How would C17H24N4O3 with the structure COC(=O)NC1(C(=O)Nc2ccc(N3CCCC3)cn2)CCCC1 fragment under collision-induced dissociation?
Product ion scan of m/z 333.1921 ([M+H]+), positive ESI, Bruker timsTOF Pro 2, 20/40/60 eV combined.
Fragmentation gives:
76.040  8 [C2H6NO2+] | 95.058  8 | 142.087  37 [C7H12NO2+] | 147.092  30 [C9H11N2+] | 162.104  13 [C9H12N3+] | 164.119  87 [C9H14N3+] | 190.098  57 [C10H12N3O+] | 222.124  9 [C11H16N3O2+] | 230.166  13 [C14H20N3+] | 240.151  8 [C15H18N3+] | 301.167  15 [C16H21N4O2+] | 333.193  100 [C17H25N4O3+].
